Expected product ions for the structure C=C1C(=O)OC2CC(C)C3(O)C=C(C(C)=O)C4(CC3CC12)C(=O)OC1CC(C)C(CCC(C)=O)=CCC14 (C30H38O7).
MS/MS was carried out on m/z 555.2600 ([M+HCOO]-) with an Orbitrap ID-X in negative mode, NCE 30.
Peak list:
30-100%	44.9978
5-30%	57.0343 / 111.0449 / 175.0760 / 233.1174 / 421.2390 / 447.2534 / 465.2625 / 509.2531
